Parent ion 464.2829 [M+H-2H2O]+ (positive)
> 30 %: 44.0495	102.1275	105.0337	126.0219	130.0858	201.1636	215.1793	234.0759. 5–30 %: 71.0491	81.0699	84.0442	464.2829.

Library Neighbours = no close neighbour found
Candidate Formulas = C26H45NO6S (0.0 ppm), C19H42FN7O5S (+3.1 ppm), C22H39ClFN9O (+3.5 ppm), C22H47ClFN5S2 (+4.4 ppm); 52 CHNOPSFCl formulas within 5 ppm
Formula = C26H45NO6S
Precursor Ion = C26H42NO4S+
Np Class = Terpenoids > Steroids
Smiles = CC(CCC(=O)NCCS(=O)(=O)O)C1CCC2C3C(O)CC4CC(O)CCC4(C)C3CCC12C
Main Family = Hominidae
Instrument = Orbitrap ID-X, MSn scans merged into one pseudo-MS2
Collision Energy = stepped or merged NCE 20/30/40/60
